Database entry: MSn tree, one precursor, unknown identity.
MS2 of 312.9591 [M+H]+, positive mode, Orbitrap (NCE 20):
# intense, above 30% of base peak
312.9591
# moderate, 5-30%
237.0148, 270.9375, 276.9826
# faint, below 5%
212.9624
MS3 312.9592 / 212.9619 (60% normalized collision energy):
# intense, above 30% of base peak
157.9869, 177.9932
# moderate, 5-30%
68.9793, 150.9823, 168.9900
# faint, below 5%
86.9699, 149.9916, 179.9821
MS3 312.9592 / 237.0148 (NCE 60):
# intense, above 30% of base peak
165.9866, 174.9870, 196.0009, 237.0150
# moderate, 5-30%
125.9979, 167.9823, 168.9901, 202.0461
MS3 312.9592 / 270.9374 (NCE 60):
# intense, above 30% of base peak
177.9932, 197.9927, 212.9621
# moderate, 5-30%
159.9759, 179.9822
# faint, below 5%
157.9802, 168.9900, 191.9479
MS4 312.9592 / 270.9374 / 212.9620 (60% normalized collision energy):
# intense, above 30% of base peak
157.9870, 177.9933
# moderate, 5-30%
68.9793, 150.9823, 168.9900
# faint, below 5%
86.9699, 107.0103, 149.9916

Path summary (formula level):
C8H5ClF3N4S2+, minus C2H2N3S gives C6H3ClF3NS+
C8H5ClF3N4S2+, minus CH2N2 gives C7H3ClF3N2S2+, minus CNS gives C6H3ClF3NS+
formula	C8H4ClF3N4S2
smiles	n1nc(N)sc1Sc1ncc(C(F)(F)F)cc1Cl
